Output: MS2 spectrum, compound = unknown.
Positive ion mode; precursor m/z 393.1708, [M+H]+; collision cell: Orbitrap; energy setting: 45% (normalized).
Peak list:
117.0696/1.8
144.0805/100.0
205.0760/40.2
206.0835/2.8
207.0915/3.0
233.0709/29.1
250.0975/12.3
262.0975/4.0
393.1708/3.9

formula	C25H20N4O
smiles	O=C(NCCc1c[nH]c2ccccc12)c1cc(-c2cccnc2)nc2ccccc12
